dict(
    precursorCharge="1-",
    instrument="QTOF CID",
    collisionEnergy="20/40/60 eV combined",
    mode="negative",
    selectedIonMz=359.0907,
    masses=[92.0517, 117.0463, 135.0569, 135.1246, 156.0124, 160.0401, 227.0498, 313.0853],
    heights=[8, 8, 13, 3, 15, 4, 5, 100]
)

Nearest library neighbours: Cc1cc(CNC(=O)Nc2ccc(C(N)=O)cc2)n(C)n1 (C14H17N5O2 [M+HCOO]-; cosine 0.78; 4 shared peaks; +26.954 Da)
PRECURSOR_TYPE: [M+HCOO]-
MolecularFormula: C13H18N2O5S
What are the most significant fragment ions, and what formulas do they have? 313.0853 C13H17N2O5S-, 156.0124 C6H6NO2S-, 92.0517 C6H6N-
Structure, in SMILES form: CCOC(=O)C(C)CNC(=O)c1ccc(S(N)(=O)=O)cc1
